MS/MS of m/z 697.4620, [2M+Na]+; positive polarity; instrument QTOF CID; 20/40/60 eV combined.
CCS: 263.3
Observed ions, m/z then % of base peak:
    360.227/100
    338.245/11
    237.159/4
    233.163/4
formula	C18H31N3O3
fragments	360.227 C18H31N3NaO3+, 237.159 C13H21N2O2+, 233.163 C12H22N2NaO+
smiles	CC1CCN(C(=O)C2CCN(C(=O)NCC3CCCO3)CC2)CC1
